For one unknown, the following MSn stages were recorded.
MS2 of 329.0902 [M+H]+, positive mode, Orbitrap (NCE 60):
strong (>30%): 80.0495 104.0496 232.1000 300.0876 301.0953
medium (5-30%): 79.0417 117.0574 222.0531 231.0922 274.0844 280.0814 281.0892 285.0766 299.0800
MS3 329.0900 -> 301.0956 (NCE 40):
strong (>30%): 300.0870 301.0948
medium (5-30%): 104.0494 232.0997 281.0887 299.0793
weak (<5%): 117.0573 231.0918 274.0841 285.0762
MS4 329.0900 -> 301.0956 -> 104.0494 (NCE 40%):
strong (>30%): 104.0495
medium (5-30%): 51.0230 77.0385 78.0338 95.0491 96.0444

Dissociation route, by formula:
C18H12F3N2O+ -(CO)-> C17H12F3N2+ -(C10H6F3N)-> C7H6N+
Q: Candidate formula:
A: C18H11F3N2O
Q: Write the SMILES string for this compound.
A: O=C(C=Cc1ccc2ccc(C(F)(F)F)cc2n1)c1ccncc1
